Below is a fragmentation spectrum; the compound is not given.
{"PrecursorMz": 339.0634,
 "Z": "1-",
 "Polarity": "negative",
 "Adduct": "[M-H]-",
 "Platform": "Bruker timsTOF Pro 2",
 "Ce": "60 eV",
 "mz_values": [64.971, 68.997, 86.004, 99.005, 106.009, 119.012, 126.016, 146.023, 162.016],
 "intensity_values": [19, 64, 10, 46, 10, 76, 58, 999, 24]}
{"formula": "C12H15F3N2O4S", "groups": "carboxylic acid; sulfonamide; pyridine; trifluoromethyl", "smiles": "FC(F)(F)c1ccncc1S(=O)(=O)N(CC(=O)O)C(C)CC"}
